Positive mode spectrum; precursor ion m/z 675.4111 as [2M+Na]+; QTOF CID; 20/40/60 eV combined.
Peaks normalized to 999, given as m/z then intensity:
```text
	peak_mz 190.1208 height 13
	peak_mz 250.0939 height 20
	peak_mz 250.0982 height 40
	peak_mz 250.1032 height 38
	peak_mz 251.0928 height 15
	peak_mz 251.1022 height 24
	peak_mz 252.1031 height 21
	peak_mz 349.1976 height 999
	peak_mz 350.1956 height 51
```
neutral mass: 326.2107
formula: C19H26N4O
fragments: 349.1976 C19H26N4NaO+, 250.0982 C15H12N3O+
smiles: CN(CC1CCC1)C(=O)NC(Cc1nccn1C)c1ccccc1
